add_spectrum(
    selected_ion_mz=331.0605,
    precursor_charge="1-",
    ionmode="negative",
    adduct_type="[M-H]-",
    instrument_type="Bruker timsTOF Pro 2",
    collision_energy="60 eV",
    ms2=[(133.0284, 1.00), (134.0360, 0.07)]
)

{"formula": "C15H13ClN4O3", "smiles": "COc1ccc(CNC(=O)c2cnc3[nH]c(=O)[nH]c3c2)cc1Cl"}
